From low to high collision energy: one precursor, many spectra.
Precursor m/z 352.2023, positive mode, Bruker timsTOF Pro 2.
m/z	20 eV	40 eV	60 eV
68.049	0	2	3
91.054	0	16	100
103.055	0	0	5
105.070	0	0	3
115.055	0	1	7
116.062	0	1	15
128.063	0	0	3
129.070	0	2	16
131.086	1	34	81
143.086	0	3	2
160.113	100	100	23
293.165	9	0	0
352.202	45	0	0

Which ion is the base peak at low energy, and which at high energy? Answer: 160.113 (C11H14N+) and 91.054 (C7H7+), respectively.
Adduct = [M+H]+
Fragments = 160.113 C11H14N+, 131.086 C10H11+, 129.070 C10H9+, 116.062 C9H8+, 91.054 C7H7+
Formula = C21H25N3O2
Smiles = CNC(=O)C(NC(=O)CN1CCC(c2ccccc2)C1)c1ccccc1
Name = N-methyl-2-phenyl-2-[2-(3-phenylpyrrolidin-1-yl)acetamido]acetamide
